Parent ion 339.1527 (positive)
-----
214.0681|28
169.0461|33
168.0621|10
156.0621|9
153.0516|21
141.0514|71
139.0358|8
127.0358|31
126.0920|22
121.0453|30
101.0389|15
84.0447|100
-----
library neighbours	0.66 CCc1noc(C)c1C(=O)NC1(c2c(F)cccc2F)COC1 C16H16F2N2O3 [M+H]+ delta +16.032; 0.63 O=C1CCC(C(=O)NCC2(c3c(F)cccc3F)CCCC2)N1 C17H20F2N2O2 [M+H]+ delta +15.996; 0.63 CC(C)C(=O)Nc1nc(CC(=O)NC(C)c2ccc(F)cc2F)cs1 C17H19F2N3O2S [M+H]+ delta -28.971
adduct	[M+H]+
neutral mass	338.1442
candidate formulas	C17H20F2N2O3 (+3.6 ppm), C12H21ClF2N6O (+6.2 ppm), C14H22ClF3N4 (-9.1 ppm); 51 CHNOPSFCl formulas within 10 ppm
formula	C17H20F2N2O3
fragments	169.0461 C9H7F2O+, 141.0514 C8H7F2+, 84.0447 C4H6NO+
smiles	CC(C)N1C(=O)CCC1C(=O)NC1(c2c(F)cccc2F)COC1
name	(2S)-N-[3-(2,6-difluorophenyl)oxetan-3-yl]-5-oxo-1-(propan-2-yl)pyrrolidine-2-carboxamide
instrument	Bruker timsTOF Pro 2
collision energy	40 eV
ccs	177.1
